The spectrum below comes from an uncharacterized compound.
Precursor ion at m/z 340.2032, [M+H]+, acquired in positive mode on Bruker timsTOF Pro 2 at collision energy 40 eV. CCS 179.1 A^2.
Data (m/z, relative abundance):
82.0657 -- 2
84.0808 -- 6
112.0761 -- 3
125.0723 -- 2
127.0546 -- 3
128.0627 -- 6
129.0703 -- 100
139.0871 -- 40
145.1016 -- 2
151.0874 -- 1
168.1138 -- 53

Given [M+H]+, one obtains M = 340.2032 - 1.0073 = 339.1959 Da.
Of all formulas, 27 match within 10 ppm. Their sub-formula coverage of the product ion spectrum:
C17H26FN3O3 +0.3 ppm, 99%
C20H25N3O2 +3.7 ppm, 99%
C17H29N3O2S -6.3 ppm, 98%
C25H25N -8.2 ppm, 55%
C13H22FN9O +8.2 ppm, 99%
Parsimony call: C20H25N3O2 (+3.7 ppm, RDBE 10) beats C17H26FN3O3, which covers the fragments equally but needs more heteroatom kinds.
Consistent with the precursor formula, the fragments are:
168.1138 C8H14N3O+, loss of C12H12O
139.0871 C7H11N2O+, loss of C13H15NO
129.0703 C10H9+, loss of C10H17N3O2
128.0627 C10H8+, loss of C10H18N3O2
127.0546 C10H7+, loss of C10H19N3O2
84.0808 C5H10N+, loss of C15H16N2O2; tetrahydropyridinium (piperidine type)
Possible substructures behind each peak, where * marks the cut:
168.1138 *N1CCCC(c2nc(C)no2)C1
129.0703 *C1CCc2ccccc2C1
84.0808 *C1CCCN(*)C1
So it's Cc1noc(C2CCCN(C(=O)CC3CCc4ccccc4C3)C2)n1, which fits C20H25N3O2.
